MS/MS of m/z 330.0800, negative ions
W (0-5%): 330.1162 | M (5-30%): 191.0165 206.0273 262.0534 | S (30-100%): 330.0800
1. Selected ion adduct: [M-H]-
2. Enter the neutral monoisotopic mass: 331.0878
3. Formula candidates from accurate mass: C15H19F2NOS2 (-1.0 ppm), C17H17NO4S (-1.7 ppm), C11H16F3NO7 (-1.8 ppm), C7H19Cl2N9S (+3.5 ppm), C9H16ClF2N5O4 (+4.2 ppm); 35 CHNOPSFCl formulas within 5 ppm
4. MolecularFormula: C17H17NO4S
5. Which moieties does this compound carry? alcohol, sulfonamide, benzene ring, furan
6. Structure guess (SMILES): CC(O)(CNS(=O)(=O)c1cccc2ccccc12)c1ccco1
7. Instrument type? Orbitrap ID-X
8. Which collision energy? NCE 20
